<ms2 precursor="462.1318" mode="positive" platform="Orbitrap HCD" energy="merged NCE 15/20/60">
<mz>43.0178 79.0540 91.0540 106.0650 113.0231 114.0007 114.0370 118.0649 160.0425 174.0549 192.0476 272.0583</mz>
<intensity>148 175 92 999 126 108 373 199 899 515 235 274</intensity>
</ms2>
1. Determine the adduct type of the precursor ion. [M+H]+
2. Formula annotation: C21H23N3O7S
3. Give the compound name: Lenampicillin
4. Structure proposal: N(C(=O)C(N)c1ccccc1)C1C(=O)N2C1SC(C)(C)C2C(=O)OCc1oc(=O)oc1C
